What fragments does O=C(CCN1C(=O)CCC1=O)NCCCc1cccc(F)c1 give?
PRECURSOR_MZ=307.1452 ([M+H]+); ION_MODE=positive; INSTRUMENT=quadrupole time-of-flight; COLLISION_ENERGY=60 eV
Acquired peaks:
mzs = np.array([83.0301, 84.0454, 98.0607, 100.0402, 109.0457, 112.0402, 126.0557])
intensities = np.array([5, 10, 3, 8, 100, 3, 6])
